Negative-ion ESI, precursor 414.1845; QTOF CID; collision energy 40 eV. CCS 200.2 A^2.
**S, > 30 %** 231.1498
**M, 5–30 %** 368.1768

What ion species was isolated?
[M+HCOO]-
Determine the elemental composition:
C21H24FN3O2
Looking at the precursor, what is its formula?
C22H25FN3O4-
Formula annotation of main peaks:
368.1768 C21H23FN3O2-, 231.1498 C14H19N2O-
Anyone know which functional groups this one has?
amide, tertiary amine, benzene ring, piperidine, aryl fluoride
Report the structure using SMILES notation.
NC(=O)CC1CCN(C(C(=O)Nc2ccc(F)cc2)c2ccccc2)CC1
